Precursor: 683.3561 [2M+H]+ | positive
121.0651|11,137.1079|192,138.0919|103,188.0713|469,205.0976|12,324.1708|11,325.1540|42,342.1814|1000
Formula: C19H23N3O3
Precursor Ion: C38H47N6O6+
Name: N-[(2S,3R)-2-cyclopropyl-6-oxopiperidin-3-yl]-3,3-dimethyl-2-oxo-2,3-dihydro-1H-indole-6-carboxamide
Smiles: CC1(C)C(=O)Nc2cc(C(=O)NC3CCC(=O)NC3C3CC3)ccc21
Instrument: Bruker timsTOF Pro 2
Collision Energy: 20/40/60 eV combined
Ccs: 270.0
